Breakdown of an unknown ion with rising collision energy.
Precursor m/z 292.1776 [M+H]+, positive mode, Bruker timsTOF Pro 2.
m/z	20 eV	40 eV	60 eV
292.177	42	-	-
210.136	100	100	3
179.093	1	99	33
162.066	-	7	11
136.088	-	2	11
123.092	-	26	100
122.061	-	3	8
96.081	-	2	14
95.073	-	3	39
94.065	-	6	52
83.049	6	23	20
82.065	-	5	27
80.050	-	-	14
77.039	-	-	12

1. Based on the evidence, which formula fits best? C14H21N5O2
2. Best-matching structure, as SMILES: n1c(C2CCN(C(=O)C3CC3C)CC2)n[nH]c1C(=O)NC
3. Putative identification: N-methyl-3-{1-[(1S,2S)-2-methylcyclopropanecarbonyl]piperidin-4-yl}-1H-1,2,4-triazole-5-carboxamide
